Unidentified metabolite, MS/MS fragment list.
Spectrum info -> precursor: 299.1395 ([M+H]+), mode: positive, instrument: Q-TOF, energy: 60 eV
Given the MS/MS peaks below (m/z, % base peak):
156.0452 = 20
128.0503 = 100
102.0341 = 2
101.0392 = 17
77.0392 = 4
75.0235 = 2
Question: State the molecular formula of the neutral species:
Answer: C17H18N2O3
Question: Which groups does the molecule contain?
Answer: carboxylic acid; amide; benzene ring; pyridine; piperidine
Question: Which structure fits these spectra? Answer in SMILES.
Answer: CC1CCC(C(=O)O)CN1C(=O)c1cccc2cccnc12
Question: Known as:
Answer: 6-methyl-1-(quinoline-8-carbonyl)piperidine-3-carboxylic acid
